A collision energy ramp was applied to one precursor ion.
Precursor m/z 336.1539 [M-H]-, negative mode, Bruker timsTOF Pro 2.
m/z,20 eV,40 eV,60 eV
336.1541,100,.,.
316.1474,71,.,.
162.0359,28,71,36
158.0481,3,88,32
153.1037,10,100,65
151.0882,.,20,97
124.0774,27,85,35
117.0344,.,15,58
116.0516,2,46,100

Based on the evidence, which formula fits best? C17H21F2N3O2
What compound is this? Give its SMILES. CN1CC2C(CCCN2C(=O)NC(c2ccccc2)C(F)F)C1=O
